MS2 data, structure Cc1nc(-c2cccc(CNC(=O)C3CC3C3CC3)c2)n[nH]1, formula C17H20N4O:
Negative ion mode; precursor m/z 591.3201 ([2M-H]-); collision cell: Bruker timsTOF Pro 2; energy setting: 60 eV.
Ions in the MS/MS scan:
Dominant [above 30% of base peak]: [295.1563 [C17H19N4O-]]
Intermediate [5-30%]: [213.0783 [C11H9N4O-]]
Minor [below 5%]: [171.0813 [C12H11O-] 185.0825 [C10H9N4-]]
Collision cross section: 241.9
